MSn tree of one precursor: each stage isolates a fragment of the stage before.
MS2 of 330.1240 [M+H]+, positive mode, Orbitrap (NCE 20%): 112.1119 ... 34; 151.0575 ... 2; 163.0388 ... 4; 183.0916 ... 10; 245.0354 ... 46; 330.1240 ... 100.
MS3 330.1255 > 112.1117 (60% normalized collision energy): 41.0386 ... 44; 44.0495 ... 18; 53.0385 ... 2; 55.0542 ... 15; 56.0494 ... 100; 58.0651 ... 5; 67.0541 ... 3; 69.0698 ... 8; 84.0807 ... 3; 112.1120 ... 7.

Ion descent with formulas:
C15H19F3N3S+ -(C8H5F3N2S)-> C7H14N+
- MolecularFormula: C15H18F3N3S
- In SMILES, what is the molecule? Cc1cc(C(F)(F)F)nc(SCCN2CCCCC2)c1C#N
